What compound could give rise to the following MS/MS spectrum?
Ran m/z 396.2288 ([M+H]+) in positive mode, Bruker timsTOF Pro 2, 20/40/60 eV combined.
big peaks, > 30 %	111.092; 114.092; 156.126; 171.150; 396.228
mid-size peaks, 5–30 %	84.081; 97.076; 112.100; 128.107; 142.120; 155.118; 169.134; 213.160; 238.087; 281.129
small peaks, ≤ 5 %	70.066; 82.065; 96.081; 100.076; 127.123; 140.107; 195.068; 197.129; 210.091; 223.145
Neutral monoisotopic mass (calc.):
395.2209
Proposed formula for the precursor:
C23H30N3O3+
Which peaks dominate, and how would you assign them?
171.150 C9H19N2O+; 156.126 C8H16N2O+; 111.092 C6H11N2+
Looking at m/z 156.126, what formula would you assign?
C8H16N2O+
What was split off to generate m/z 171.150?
C14H11NO2
Give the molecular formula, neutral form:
C23H29N3O3
How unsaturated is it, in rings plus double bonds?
11
Does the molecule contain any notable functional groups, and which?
alcohol; methoxy; tertiary amine; benzene ring; piperazine
Canonical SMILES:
COc1ccc2ccccc2c1-c1cc(CN2CCN(CC(C)O)CC2C)on1
